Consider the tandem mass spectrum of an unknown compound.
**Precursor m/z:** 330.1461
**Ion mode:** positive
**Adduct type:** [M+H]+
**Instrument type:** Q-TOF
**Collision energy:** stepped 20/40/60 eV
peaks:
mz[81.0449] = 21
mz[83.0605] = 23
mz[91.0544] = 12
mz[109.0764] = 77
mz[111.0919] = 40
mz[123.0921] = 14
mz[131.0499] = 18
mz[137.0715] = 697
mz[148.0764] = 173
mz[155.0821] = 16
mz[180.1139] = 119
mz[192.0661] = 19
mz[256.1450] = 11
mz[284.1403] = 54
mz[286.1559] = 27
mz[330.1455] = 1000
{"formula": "C17H19N3O4", "smiles": "CCc1cc(C(=O)N2CCOc3ccccc3C2C(=O)O)n(C)n1", "name": "4-(3-ethyl-1-methyl-1H-pyrazole-5-carbonyl)-2,3,4,5-tetrahydro-1,4-benzoxazepine-5-carboxylic acid"}
